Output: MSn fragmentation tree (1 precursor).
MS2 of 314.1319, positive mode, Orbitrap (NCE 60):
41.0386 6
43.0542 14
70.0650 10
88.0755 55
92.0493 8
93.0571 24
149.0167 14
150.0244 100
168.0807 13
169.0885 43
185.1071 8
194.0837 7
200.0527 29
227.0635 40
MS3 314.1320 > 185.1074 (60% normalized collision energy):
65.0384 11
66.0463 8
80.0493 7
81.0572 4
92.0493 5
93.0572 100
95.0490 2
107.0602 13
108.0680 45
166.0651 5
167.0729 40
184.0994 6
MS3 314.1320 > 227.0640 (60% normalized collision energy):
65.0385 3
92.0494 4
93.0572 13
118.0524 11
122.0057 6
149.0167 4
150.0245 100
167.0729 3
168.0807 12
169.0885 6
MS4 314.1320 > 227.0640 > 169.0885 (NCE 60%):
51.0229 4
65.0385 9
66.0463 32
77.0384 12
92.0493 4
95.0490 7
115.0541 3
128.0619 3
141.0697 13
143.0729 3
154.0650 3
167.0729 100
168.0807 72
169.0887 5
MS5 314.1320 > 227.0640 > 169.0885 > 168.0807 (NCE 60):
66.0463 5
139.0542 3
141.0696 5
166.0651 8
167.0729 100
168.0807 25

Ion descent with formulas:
C17H20N3OS+ -(C5H7NOS)-> C12H13N2+
C17H20N3OS+ -(C4H9NO)-> C13H11N2S+ -(CNS)-> C12H11N+ -(H)-> C12H10N+
What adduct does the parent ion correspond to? [M+H]+
Write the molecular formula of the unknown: C17H19N3OS
What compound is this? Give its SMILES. CC(C)C(=O)NC(=S)Nc1ccc(Nc2ccccc2)cc1
